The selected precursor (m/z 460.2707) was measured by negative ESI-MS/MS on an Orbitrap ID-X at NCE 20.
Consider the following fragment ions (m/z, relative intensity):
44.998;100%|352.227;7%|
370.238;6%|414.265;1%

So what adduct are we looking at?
[M+HCOO]-
Monoisotopic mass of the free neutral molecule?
415.2723
Which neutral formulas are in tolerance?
C17H39ClFN5O3 (-0.1 ppm), C25H37NO4 (+0.6 ppm), C19H38N5O3P (+3.1 ppm); 20 CHNOPSFCl formulas within 5 ppm
Formula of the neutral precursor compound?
C25H37NO4
Please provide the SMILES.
C(=CCCCC(=O)NCC)CC1C(O)CC(O)C1C=CC(O)CCc1ccccc1
Library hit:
Bimatoprost
